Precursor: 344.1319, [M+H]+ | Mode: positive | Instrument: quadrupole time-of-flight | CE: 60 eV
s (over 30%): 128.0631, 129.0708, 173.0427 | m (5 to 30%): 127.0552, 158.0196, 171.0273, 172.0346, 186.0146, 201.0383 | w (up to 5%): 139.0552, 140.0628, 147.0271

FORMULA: C19H21NO3S
GROUPS: ester, amide, methoxy, benzene ring, piperidine, thiophene
SMILES: COC(=O)C1CCN(C(=O)c2sccc2-c2ccc(C)cc2)CC1
